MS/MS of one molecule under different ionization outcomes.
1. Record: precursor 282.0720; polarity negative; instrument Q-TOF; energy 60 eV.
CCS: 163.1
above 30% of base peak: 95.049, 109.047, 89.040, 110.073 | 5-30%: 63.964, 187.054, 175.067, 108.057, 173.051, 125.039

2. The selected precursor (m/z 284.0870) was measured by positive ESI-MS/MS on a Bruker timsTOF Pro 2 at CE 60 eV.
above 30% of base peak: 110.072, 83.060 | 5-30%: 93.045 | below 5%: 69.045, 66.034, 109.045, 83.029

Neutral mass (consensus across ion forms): 283.0793 from 282.0720 as [M-H]-, 283.0797 from 284.0870 as [M+H]+
1. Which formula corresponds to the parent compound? C12H14FN3O2S
2. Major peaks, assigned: from the [M-H]- precursor, 110.073 C5H8N3-, 109.047 C7H6F-, 108.057 C5H6N3-, 89.040 C7H5-, 63.964 O2S-
3. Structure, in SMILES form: Cc1cc(NS(=O)(=O)c2ccc(C)c(F)c2)n(C)n1
